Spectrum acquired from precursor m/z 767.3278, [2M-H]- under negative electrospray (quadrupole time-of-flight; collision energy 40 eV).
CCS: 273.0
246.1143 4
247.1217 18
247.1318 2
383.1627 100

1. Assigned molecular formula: C21H24N2O5
2. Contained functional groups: carboxylic acid; amide; benzene ring; pyridine; piperidine
3. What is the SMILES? CCOc1cc(C(=O)N2CCC(C(=O)O)CC2)ccc1OCc1cccnc1
